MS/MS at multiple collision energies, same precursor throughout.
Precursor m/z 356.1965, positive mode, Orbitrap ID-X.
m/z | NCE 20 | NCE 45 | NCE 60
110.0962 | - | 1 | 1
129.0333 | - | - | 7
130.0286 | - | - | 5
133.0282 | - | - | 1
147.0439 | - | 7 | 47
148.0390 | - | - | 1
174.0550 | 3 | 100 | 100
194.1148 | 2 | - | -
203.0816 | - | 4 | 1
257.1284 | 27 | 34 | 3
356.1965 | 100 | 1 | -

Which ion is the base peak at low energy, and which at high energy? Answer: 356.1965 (C20H26N3O3+) and 174.0550 (C10H8NO2+), respectively.
Which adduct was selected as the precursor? [M+H]+. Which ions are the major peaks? 257.1284 C15H17N2O2+, 174.0550 C10H8NO2+. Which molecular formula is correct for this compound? C20H25N3O3. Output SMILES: O=C1c2ccccc2C(=O)N1CCN1CCCC(N2CCCCC2=O)C1.
